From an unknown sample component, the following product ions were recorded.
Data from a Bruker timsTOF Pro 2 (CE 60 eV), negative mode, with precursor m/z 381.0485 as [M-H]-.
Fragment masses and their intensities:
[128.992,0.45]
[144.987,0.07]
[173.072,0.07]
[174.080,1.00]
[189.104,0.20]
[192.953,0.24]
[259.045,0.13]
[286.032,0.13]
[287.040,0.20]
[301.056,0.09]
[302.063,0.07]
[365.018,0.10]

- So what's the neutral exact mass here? 382.0554
- Formula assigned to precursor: C17H15ClFN2O3S-
- Main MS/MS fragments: 192.953 C6H3ClFO2S-; 174.080 C10H10N2O-; 128.992 C6H3ClF-
- What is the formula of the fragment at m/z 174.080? C10H10N2O-
- what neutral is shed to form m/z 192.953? C11H12N2O
- Which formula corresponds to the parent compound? C17H16ClFN2O3S
- What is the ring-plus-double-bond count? 10
- Detected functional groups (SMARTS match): lactam, aniline nitrogen, sulfonamide, benzene ring, aryl fluoride, aryl chloride
- Structure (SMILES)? CC1CC(=O)N(C)c2ccc(NS(=O)(=O)c3ccc(Cl)c(F)c3)cc21
